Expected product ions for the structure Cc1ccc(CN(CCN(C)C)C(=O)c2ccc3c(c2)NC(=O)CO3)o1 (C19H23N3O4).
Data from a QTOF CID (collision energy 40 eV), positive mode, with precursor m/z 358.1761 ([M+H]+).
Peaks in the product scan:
# S (> 30 %)
95.0501
# M (5–30 %)
176.0352, 219.0772
